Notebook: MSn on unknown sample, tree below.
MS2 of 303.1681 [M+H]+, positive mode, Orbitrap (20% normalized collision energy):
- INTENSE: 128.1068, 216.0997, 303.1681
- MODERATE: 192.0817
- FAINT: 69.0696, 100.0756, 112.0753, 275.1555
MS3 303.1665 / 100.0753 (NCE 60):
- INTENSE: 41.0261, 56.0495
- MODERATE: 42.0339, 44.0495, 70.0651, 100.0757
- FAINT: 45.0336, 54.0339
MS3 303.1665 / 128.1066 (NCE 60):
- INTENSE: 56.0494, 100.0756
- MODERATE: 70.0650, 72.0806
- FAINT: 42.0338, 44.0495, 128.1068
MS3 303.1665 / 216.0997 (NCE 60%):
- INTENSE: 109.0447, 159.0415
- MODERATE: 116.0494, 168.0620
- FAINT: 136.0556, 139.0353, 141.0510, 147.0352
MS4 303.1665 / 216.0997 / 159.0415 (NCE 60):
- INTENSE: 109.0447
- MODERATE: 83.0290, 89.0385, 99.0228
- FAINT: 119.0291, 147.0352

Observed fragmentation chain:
C15H22F3N2O+, minus C10H12F3N gives C5H10NO+
C15H22F3N2O+, minus C8H8F3N gives C7H14NO+
C15H22F3N2O+, minus C4H9NO gives C11H13F3N+, minus C3H7N gives C8H6F3+
FORMULA	C15H21F3N2O
SMILES	c1cccc(CNCCCN2CCOCC2)c1C(F)(F)F
